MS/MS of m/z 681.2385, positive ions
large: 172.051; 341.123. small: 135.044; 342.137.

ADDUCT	[2M+H]+
FORMULA	C15H15F3N4O2
SMILES	O=C(c1cccc(-c2ncn[nH]2)c1)N1CCCC(O)(C(F)(F)F)C1
INSTRUMENT	Bruker timsTOF Pro 2
COLLISION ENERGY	20/40/60 eV combined
CCS	232.0
